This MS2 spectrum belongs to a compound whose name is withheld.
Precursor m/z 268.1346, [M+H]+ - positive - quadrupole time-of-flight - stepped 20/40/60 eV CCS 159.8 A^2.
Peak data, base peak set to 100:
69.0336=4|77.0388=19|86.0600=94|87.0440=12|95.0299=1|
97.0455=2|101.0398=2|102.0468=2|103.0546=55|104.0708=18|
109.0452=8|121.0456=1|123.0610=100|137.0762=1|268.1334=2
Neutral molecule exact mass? 267.1271
The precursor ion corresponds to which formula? C14H19FNO3+
Major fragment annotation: 123.0610 C8H8F+; 104.0708 C4H10NO2+; 103.0546 C8H7+; 86.0600 C4H8NO+; 77.0388 C6H5+
Which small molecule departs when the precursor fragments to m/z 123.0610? C6H11NO3
Composition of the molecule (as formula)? C14H18FNO3
Substructure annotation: carboxylic acid; amide; benzene ring; aryl fluoride
Structure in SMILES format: CC(CC(=O)NCCCC(=O)O)c1ccc(F)cc1
